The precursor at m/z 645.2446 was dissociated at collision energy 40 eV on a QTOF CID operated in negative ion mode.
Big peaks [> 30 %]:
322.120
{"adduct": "[2M-H]-", "formula": "C18H17N3O3"}
